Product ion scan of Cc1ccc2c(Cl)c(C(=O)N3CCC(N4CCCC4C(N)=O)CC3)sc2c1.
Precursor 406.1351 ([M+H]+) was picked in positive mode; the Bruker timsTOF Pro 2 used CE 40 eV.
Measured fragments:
292.0569 2 C15H15ClNOS+
208.9835 100 C10H6ClOS+
180.9880 2 C9H6ClS+
110.0969 21 C7H12N+
CCS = 199.9
